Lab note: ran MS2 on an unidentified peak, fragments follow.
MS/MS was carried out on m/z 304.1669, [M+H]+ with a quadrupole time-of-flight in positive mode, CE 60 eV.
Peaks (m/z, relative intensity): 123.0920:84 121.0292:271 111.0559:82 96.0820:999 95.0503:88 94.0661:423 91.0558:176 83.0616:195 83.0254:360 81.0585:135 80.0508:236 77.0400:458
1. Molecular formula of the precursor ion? C16H22N3O3+
2. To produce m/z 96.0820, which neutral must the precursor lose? C10H12N2O3
3. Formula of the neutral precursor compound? C16H21N3O3
4. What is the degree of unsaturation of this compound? 8
5. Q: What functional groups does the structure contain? methoxy, tertiary amine, benzene ring, pyrrolidine
6. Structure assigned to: 5-{1-[2-(2-methoxyphenoxy)ethyl]pyrrolidin-3-yl}-3-methyl-1,2,4-oxadiazole
7. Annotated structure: COc1ccccc1OCCN1CCC(c2nc(C)no2)C1
